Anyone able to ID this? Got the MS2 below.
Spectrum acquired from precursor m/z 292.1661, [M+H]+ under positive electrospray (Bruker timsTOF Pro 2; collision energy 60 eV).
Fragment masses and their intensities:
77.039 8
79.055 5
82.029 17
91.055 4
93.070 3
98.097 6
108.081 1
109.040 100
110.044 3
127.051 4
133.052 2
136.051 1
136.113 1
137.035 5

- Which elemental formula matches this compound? C15H21N3O3
- Elucidated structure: C1CCC2C(C1)C(O)CCN2C(=O)c1ncc(OC)cn1
- State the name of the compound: 1-(5-methoxypyrimidine-2-carbonyl)-decahydroquinolin-4-ol
